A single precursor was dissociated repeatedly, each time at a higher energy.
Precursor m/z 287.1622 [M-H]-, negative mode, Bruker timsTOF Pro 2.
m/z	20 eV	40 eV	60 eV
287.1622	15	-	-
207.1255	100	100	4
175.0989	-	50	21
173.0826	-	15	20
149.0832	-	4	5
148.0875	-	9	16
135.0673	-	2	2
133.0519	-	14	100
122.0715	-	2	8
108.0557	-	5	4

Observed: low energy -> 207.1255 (C10H15N4O-) base peak; high energy -> 133.0519 (C6H5N4-) base peak.
List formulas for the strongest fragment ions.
207.1255 C10H15N4O-, 175.0989 C9H11N4-, 173.0826 C9H9N4-, 148.0875 C8H10N3-, 133.0519 C6H5N4-
Top-ranked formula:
C14H20N6O
What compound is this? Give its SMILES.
COC1CC(c2nc(C3CC3)n[nH]2)N(Cc2ccn[nH]2)C1
